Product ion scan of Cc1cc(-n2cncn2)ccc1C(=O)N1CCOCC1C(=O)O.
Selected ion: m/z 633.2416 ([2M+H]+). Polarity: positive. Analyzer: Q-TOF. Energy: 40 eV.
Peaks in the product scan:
186.067 10 C10H8N3O+
317.124 100 C15H17N4O4+
